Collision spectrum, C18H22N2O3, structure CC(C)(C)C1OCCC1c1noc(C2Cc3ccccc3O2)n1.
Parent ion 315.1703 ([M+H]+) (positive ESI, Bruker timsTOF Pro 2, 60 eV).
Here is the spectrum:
large (over 30%): 91.0548 | medium (5 to 30%): 119.0499, 123.0925 | small (up to 5%): 65.0398, 67.0554, 77.0395, 79.0552, 81.0710, 83.0614, 84.0819, 94.0657, 106.0655, 108.0814, 109.0767, 111.0925, 135.0925, 136.0767, 137.0840
CCS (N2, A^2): 173.4
